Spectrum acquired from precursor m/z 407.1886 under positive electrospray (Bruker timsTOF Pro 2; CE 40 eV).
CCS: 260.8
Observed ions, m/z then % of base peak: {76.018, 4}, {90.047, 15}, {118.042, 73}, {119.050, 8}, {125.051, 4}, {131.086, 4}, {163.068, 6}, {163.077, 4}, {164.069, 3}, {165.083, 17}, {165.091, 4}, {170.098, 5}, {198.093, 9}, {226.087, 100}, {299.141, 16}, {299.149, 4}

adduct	[M+H]+
formula	C23H23FN4O2
fragments	226.087 C14H12NO2+; 165.083 C9H10FN2+; 163.068 C9H8FN2+
smiles	Cc1ccc(OCc2cccc(C(=O)NC3CCN(c4ncccc4F)C3)c2)cn1
